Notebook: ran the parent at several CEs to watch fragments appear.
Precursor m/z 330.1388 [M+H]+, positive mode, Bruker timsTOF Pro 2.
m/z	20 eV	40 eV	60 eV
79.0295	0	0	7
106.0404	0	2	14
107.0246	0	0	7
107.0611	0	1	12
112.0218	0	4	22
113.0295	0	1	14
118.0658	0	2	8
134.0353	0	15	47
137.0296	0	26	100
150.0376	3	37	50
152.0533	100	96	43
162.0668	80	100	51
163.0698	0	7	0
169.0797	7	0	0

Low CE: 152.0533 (C8H10NS+) most intense. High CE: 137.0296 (C7H7NS+) most intense.
{"fragments": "162.0668 C8H8N3O+; 152.0533 C8H10NS+; 150.0376 C8H8NS+; 137.0296 C7H7NS+; 134.0353 C6H4N3O+; 113.0295 C5H7NS+; 112.0218 C5H6NS+; 107.0611 C6H7N2+", "formula": "C16H19N5OS", "smiles": "Cc1csc(C(NC(=O)Nc2cnc(C3CC3)nc2)C2CC2)n1", "name": "3-[cyclopropyl(4-methyl-1,3-thiazol-2-yl)methyl]-1-(2-cyclopropylpyrimidin-5-yl)urea"}
